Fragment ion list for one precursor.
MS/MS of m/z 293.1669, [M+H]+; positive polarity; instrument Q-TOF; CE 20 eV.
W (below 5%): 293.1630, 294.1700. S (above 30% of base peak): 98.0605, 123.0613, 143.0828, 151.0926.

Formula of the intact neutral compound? C16H21FN2O2
Structure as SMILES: c1(C(CC)NC(=O)C2CCCC(=O)N2)ccc(C)c(F)c1
